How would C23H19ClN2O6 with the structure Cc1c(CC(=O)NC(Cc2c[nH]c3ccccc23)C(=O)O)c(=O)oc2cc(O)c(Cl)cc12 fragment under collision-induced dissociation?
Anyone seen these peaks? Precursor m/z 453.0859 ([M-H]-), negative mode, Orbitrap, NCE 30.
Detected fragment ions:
169.0051 = 751
203.0814 = 448 "C11H11N2O2-"
223.0156 = 160
229.0611 = 96 "C12H9N2O3-"
239.0820 = 184
248.9948 = 999 "C12H6ClO4-"
409.0961 = 117
453.0861 = 149
